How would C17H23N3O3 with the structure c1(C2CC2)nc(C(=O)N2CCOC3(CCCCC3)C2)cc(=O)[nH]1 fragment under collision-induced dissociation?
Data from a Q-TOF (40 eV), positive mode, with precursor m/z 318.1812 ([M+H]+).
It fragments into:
68.0495 23 (C4H6N+)
95.0856 92 (C7H11+)
135.0557 54 (C7H7N2O+)
162.0667 37 (C8H8N3O+)
163.0508 26 (C8H7N2O2+)
181.0616 64
206.0931 100 (C10H12N3O2+)
224.1034 26 (C10H14N3O3+)
CCS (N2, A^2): 180.7
